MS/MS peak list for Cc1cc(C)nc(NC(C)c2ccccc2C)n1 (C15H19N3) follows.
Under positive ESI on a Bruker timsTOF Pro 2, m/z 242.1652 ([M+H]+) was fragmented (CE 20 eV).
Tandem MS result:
|ProductMz|RelativeIntensity (%)|
|---:|---:|
|124.0874|100.0|
|119.0862|31.7|
|242.1658|20.8|
|150.1032|5.5|
